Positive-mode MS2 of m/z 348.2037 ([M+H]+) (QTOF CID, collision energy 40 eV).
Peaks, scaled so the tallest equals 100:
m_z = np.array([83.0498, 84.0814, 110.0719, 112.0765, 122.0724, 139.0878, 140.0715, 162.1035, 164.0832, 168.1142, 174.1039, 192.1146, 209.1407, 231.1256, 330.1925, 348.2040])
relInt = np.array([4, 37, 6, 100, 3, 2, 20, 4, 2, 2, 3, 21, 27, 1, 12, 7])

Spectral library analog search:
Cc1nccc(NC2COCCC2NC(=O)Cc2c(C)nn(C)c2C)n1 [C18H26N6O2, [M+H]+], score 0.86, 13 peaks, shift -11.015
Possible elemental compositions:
C9H27ClFN9O2 (+1.1 ppm), C17H25N5O3 (+2.0 ppm), C15H22FN9 (-5.2 ppm), C17H28ClF2N3 (+7.0 ppm), C15H24F3N5O (+9.0 ppm); 24 CHNOPSFCl formulas within 10 ppm
Neutral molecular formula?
C17H25N5O3
Annotated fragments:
209.1407 C10H17N4O+; 112.0765 C6H10NO+; 84.0814 C5H10N+
Best-matching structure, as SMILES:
Cc1nccc(NC2COCCC2NC(=O)CN2CCCCC2=O)n1
Identify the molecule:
N-[(3S,4S)-3-[(2-methylpyrimidin-4-yl)amino]oxan-4-yl]-2-(2-oxopiperidin-1-yl)acetamide
